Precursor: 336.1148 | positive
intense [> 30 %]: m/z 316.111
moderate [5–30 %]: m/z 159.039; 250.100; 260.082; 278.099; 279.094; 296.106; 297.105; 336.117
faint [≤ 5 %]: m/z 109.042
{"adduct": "[M+H]+", "formula": "C16H15F2N3O3", "smiles": "Cn1ncc(C(=O)Nc2ccc(C3CC3C(=O)O)cc2)c1C(F)F", "name": "rac-(1R,2R)-2-{4-[5-(difluoromethyl)-1-methyl-1H-pyrazole-4-amido]phenyl}cyclopropane-1-carboxylic acid", "instrument": "Bruker timsTOF Pro 2", "collision_energy": "20 eV", "ccs": "181.6"}
